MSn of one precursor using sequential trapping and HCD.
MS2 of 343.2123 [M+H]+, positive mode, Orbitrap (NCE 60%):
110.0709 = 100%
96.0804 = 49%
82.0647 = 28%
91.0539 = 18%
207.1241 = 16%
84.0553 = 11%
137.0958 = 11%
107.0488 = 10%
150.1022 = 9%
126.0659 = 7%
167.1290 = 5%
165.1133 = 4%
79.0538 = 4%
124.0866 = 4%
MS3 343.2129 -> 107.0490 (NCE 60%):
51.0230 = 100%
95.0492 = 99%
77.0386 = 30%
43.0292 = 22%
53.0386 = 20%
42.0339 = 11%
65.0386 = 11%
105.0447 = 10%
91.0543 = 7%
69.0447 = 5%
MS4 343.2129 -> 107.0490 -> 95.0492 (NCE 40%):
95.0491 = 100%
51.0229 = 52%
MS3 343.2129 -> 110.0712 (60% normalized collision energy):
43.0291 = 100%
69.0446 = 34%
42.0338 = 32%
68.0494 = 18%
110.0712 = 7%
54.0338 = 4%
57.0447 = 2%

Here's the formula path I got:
C19H27N4O2+ -(C12H20N4O)-> C7H7O+ -(C)-> C6H7O+
C19H27N4O2+ -(C14H19NO2)-> C5H8N3+
Formula: C19H26N4O2. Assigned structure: C1CC(c2nncn2C)CCN1C(=O)COc1cccc(C(C)C)c1.
